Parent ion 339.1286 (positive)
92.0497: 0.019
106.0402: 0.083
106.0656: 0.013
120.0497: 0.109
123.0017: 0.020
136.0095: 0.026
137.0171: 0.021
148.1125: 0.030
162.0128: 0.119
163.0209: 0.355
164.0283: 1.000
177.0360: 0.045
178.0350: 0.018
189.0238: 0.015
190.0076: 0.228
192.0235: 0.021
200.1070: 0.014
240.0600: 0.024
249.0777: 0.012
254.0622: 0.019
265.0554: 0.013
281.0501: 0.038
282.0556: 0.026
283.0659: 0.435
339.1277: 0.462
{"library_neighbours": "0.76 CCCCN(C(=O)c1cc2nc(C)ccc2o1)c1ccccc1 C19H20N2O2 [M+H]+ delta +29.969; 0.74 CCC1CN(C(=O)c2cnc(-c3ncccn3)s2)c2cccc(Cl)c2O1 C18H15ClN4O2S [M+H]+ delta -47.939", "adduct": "[M+H]+", "candidate_formulas": "C15H16F6N2 (-1.3 ppm), C18H18N4OS (+3.5 ppm), C17H20ClFN2O2 (+4.7 ppm); 69 CHNOPSFCl formulas within 10 ppm", "formula": "C18H18N4OS", "rdbe": "12", "smiles": "CCCCN(C(=O)c1cnc(-c2ncccn2)s1)c1ccccc1", "instrument": "Bruker timsTOF Pro 2", "collision_energy": "40 eV"}
